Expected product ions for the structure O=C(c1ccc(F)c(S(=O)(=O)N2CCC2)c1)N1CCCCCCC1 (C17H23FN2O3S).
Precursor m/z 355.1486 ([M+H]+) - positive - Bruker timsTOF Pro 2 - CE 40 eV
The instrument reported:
95.030|6 [C6H4F+], 123.025|41 [C7H4FO+], 139.020|7, 140.108|9 [C8H14NO+], 150.036|8 [C8H5FNO+], 151.035|10, 164.051|5 [C9H7FNO+], 186.987|28 [C7H4FO3S+], 201.998|9 [C7H5FNO3S+], 213.997|9 [C8H5FNO3S+], 234.129|16 [C14H17FNO+], 235.137|35, 242.029|100 [C10H9FNO3S+], 244.026|8, 327.118|11 [C15H20FN2O3S+], 355.149|22 [C17H24FN2O3S+]
